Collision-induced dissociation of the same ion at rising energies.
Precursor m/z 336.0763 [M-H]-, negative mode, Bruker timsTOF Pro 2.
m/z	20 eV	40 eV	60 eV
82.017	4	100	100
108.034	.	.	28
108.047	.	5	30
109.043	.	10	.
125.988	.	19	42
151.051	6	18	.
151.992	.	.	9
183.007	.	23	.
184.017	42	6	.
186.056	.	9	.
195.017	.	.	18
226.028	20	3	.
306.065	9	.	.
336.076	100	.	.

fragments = 226.028 C10H9ClNO3-, 184.017 C8H7ClNO2-, 151.051 C7H7N2O2-, 108.047 C6H6NO-
formula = C15H16ClN3O4
smiles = COc1ccc(C(=O)NC2COCC2Oc2cn[nH]c2)cc1Cl
name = 3-chloro-4-methoxy-N-[(3S,4S)-4-(1H-pyrazol-4-yloxy)oxolan-3-yl]benzamide
